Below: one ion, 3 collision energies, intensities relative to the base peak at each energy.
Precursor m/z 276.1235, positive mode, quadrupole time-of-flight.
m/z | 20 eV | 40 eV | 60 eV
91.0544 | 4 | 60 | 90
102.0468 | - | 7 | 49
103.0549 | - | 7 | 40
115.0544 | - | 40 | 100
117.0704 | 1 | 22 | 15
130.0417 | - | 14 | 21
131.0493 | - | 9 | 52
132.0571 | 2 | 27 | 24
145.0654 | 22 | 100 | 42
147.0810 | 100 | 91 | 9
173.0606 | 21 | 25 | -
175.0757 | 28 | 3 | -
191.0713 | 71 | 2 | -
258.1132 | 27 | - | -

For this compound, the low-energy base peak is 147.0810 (C10H11O+) and the high-energy base peak is 115.0544 (C9H7+).
1. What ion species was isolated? [M+H]+
2. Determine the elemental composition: C15H17NO4
3. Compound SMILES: COc1ccc(C2C(C(=O)O)CC(=O)N2C2CC2)cc1
